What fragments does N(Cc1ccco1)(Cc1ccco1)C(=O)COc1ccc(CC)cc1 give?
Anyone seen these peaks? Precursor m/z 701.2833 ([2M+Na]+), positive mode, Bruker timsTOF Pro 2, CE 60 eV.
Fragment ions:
INTENSE: 362.1374 | MODERATE: 160.0373 | FAINT: 212.0679 / 144.0552
